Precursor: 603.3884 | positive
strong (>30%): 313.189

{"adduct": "[2M+Na]+", "neutral_mass": "290.1994", "formula": "C17H26N2O2", "fragments": "313.189 C17H26N2NaO2+", "instrument": "Bruker timsTOF Pro 2", "collision_energy": "60 eV", "ccs": "237.4"}
